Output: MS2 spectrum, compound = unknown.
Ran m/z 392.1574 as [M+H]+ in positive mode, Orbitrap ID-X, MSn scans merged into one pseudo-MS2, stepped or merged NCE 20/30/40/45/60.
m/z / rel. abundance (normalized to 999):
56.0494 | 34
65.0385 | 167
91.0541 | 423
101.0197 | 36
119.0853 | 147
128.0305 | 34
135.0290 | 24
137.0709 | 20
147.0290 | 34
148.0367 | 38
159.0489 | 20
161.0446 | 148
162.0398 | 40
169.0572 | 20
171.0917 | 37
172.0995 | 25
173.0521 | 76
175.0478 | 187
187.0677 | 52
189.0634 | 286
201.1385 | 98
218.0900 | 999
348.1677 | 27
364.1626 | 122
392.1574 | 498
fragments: 218.0900 C9H11F3N3+, 189.0634 C8H8F3N2+, 175.0478 C7H6F3N2+, 119.0853 C9H11+, 91.0541 C7H7+
formula: C20H20F3N3O2
rdbe: 11
groups: amide; lactam; benzene ring; pyridine; piperazine; trifluoromethyl
smiles: C1C(=O)N(c2ccnc(C(F)(F)F)c2)CCN1C(=O)C(CC)c1ccccc1
